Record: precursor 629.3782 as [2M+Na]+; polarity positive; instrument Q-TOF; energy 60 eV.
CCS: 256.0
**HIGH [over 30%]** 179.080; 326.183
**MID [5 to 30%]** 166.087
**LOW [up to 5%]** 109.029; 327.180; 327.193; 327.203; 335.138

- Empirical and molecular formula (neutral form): C17H25N3O2
- What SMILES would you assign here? C(=O)(CNC(=O)N1CCC(c2ccccc2)C1)N(CC)CC
